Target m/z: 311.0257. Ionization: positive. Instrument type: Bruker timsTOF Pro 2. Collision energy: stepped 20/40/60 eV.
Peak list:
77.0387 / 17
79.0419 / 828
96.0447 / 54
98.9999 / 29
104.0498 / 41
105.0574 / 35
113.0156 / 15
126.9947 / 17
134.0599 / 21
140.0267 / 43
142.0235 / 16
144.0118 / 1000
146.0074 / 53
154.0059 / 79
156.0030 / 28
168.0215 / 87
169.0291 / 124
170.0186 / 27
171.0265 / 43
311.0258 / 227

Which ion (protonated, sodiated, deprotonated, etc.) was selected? [M+H]+. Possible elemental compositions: C13H11ClN2O3S (+1.7 ppm), C18H8ClFO2 (-4.1 ppm), C9H15ClF3O2PS (+4.3 ppm), C14H4ClFN6 (+4.6 ppm), C15H12Cl2O3 (+6.7 ppm); 92 CHNOPSFCl formulas within 10 ppm. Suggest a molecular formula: C13H11ClN2O3S. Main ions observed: 168.0215 C8H7ClNO+; 154.0059 C7H5ClNO+; 144.0118 C5H6NO2S+; 140.0267 C7H7ClN+; 105.0574 C7H7N+; 104.0498 C7H6N+; 79.0419 C5H5N+. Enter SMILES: O=S(=O)(c1cccnc1)N1CCOc2ccc(Cl)cc21.
